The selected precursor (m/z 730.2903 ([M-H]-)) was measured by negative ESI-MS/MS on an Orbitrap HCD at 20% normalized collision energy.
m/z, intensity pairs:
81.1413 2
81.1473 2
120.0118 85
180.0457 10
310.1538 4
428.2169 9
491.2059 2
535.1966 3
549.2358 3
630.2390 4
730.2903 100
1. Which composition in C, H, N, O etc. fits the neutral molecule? C35H46FN5O9S
2. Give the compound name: Danoprevir
3. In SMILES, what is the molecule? CC(C)(C)OC(=O)NC1CCCCCC=CC2CC2(C(=O)NS(=O)(=O)C2CC2)NC(=O)C2CC(OC(=O)N3Cc4cccc(F)c4C3)CN2C1=O
